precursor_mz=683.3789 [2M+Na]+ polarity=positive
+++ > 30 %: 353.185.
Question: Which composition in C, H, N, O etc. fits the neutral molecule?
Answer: C19H26N2O3
Question: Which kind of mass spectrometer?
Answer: Bruker timsTOF Pro 2
Question: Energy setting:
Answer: 20 eV
Question: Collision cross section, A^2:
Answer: 262.2
